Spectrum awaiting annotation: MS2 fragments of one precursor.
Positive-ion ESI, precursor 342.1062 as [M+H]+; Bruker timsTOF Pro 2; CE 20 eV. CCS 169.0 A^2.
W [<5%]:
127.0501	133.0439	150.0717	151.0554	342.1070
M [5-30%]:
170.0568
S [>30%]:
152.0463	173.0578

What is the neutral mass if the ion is [M+H]+? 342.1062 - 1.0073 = 341.0989 Da.
81 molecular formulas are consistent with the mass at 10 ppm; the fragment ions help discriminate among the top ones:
C15H14F3N3O3 +0.6 ppm, 100%
C13H11N9O3 +1.3 ppm, 99%
C8H14F3N9OS -1.4 ppm, 100%
C10H12FN9O4 -2.1 ppm, 100%
C9H15F3N7O2P +3.6 ppm, 100%
Fragment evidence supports C15H14F3N3O3 and C10H12FN9O4 equally; accepted formula C15H14F3N3O3 at +0.6 ppm with RDBE 9.
Given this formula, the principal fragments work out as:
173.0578 C9H8F3+, loss of C6H7N3O3
170.0568 C6H8N3O3+, loss of C9H7F3
150.0717 C9H9FN+, loss of C6H6F2N2O3
Candidate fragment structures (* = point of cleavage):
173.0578 *C(C)c1ccccc1C(F)(F)F
170.0568 *NC(=O)c1c(C(=O)O)cnn1C
Compound: CC(NC(=O)c1c(C(=O)O)cnn1C)c1ccccc1C(F)(F)F; Formula: C15H14F3N3O3
